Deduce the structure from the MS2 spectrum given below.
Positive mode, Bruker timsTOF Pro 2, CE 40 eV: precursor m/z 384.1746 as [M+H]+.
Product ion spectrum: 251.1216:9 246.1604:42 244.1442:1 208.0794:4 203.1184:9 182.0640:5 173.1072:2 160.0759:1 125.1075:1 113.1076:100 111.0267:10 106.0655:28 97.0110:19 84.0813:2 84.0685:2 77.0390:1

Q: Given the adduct [M+H]+, what is the neutral mass? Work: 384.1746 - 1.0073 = 383.1673 Da.
Neutral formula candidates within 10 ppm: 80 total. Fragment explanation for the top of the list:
C14H25N9S2 -0.3 ppm, 100%
C21H25N3O2S +1.5 ppm, 100%
C16H26ClN7S +3.7 ppm, 100%
C18H23F2N3O4 +4.3 ppm, 100%
C21H25N3O2S or C14H25N9S2? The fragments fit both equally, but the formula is C21H25N3O2S (+1.5 ppm, RDBE 11).
Interpreting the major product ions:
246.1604 C14H20N3O+, loss of C7H6OS
113.1076 C6H13N2+, loss of C15H13NO2S
111.0267 C6H7S+, loss of C15H19N3O2
106.0655 C7H8N+, loss of C14H18N2O2S
97.0110 C5H5S+, loss of C16H21N3O2
Putative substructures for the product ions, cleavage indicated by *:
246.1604 *N1CCN(C2CCN(c3ccccc3)C2=O)CC1
111.0267 *CCc1ccsc1
106.0655 *CN(*)c1ccccc1
97.0110 *Cc1ccsc1
Annotation: O=C(CCc1ccsc1)N1CCN(C2CCN(c3ccccc3)C2=O)CC1, C21H25N3O2S
